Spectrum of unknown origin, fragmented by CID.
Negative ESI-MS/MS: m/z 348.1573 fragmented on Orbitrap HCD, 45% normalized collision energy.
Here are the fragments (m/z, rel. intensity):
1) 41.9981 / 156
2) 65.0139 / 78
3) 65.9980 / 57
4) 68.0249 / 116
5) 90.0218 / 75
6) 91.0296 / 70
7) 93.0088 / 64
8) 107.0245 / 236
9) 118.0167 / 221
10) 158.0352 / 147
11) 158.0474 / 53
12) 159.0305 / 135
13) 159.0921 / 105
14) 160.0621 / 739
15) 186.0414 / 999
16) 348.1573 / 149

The [M-H]- assignment implies a neutral mass of 348.1573 + 1.0073 = 349.1646 Da.
Filtering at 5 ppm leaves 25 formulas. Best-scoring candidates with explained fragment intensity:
C14H24FN3O6 -1.0 ppm, 61%
C18H19N7O -1.5 ppm, 100%
C15H28FN3OS2 -3.5 ppm, 63%
C13H27F3NO4P +4.6 ppm, 64%
C15H20FN7O2 -4.8 ppm, 100%
Rather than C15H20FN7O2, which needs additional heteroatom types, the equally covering C18H19N7O is selected (-1.5 ppm, RDBE 13).
Fragment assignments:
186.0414 C8H4N5O-, loss of C10H14N2
160.0621 C7H6N5-, loss of C11H12N2O
159.0921 C10H11N2-, loss of C8H7N5O
90.0218 C5H2N2-, loss of C13H16N5O
68.0249 C2H2N3-, loss of C16H16N4O
65.0139 C3HN2-, loss of C15H17N5O
41.9981 CNO-, loss of C17H18N6; cyanate
Taken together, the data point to 4-(pyridin-3-yl)-N-[6-(2H-1,2,3-triazol-2-yl)pyridin-3-yl]piperidine-1-carboxamide (C18H19N7O; O=C(Nc1ccc(-n2nccn2)nc1)N1CCC(c2cccnc2)CC1).
